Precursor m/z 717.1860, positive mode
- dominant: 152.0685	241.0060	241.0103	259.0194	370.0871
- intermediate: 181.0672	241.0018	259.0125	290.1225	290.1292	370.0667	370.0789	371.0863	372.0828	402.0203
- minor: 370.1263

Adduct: [2M+Na]+
Neutral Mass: 347.0973
Formula: C13H21N3O4S2
Smiles: CCc1cnc(CCNS(=O)(=O)N2CCCC(C(=O)O)C2)s1
Instrument: Bruker timsTOF Pro 2
Collision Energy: 40 eV
Ccs: 256.1
